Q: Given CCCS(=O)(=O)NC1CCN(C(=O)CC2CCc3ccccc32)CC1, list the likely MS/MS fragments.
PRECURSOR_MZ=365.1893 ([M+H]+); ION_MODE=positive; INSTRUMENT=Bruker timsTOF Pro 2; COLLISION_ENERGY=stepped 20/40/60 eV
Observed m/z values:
117.0707 (100) (C9H9+), 365.1901 (53) (C19H29N2O3S+), 207.1169 (50), 84.0812 (35) (C5H10N+), 115.0549 (15) (C9H7+), 91.0550 (7) (C7H7+), 209.1144 (3)
CCS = 188.9
